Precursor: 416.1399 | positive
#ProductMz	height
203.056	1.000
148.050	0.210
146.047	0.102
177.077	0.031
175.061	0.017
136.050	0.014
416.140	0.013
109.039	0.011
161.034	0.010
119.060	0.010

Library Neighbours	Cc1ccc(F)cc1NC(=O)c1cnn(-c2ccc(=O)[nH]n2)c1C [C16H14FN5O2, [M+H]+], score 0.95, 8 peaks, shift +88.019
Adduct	[M+H]+
Formula	C19H21N5O4S
Smiles	CCC(CS(=O)(=O)c1ccccc1)NC(=O)c1cnn(-c2ccc(=O)[nH]n2)c1C
Instrument	Orbitrap ID-X
Collision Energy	stepped or merged NCE 20/30/60
